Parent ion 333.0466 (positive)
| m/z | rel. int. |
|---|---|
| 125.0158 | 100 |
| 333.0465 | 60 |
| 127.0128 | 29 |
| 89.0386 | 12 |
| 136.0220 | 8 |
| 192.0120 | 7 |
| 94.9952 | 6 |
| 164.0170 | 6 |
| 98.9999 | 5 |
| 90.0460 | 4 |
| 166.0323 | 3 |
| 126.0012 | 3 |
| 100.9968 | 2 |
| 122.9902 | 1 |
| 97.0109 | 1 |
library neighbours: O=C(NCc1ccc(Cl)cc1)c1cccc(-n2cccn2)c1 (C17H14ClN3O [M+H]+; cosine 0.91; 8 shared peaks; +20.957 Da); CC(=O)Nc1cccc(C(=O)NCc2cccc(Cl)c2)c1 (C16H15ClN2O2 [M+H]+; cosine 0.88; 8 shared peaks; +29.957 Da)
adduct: [M+H]+
formula: C16H13ClN2O2S
precursor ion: C16H14ClN2O2S+
fragments: 136.0220 C7H6NS+; 125.0158 C7H6Cl+; 89.0386 C7H5+
diagnostic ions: 125.0158 = chlorobenzyl
groups: amide, benzene ring, furan, thiazole, aryl chloride
smiles: Cc1nc(-c2cc(C(=O)NCc3ccc(Cl)cc3)co2)cs1
name: N-[(4-chlorophenyl)methyl]-5-(2-methyl-1,3-thiazol-4-yl)furan-3-carboxamide
instrument: Bruker timsTOF Pro 2
collision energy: 20/40/60 eV combined
ccs: 189.4
